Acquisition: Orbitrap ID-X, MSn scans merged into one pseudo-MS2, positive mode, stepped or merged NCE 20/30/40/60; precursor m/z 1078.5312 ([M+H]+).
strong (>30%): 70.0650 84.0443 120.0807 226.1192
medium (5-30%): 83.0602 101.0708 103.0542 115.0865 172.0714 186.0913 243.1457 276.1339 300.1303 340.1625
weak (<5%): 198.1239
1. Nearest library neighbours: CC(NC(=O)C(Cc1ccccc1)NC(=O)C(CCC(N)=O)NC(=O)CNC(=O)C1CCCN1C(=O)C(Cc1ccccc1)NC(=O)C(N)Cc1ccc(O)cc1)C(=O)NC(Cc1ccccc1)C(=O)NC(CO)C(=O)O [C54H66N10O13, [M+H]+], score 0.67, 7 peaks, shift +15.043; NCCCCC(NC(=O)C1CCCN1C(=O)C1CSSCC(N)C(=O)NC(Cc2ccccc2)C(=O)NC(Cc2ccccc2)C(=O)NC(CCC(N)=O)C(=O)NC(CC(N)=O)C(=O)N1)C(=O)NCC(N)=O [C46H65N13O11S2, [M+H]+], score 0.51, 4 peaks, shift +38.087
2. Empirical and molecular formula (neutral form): C50H71N13O14
3. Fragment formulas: 276.1339 C14H18N3O3+, 120.0807 C8H10N+, 70.0650 C4H8N+
4. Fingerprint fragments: 120.0807 = phenylalanine immonium, 70.0650 = pyrrolinium (proline/pyrrolidine immonium)
5. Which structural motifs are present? carboxylic acid, amide, primary amine, benzene ring, pyrrolidine
6. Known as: Nucleoprotein (396-404)
7. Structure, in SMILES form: CCC(C)C(NC(=O)C(Cc1ccccc1)NC(=O)C(CCC(N)=O)NC(=O)CNC(=O)C(CC(N)=O)NC(=O)C(CCC(N)=O)NC(=O)C1CCCN1C(=O)C(CCC(N)=O)NC(=O)C(N)Cc1ccccc1)C(=O)O
